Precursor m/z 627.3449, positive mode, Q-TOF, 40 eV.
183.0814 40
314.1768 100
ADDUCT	[2M+H]+
FORMULA	C19H23NO3
PRECURSOR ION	C38H47N2O6+
SMILES	Cc1ccc2c(C(=O)N3CCC(O)(CO)CC3)c(C)ccc2c1
NAME	1-(2,6-dimethylnaphthalene-1-carbonyl)-4-(hydroxymethyl)piperidin-4-ol
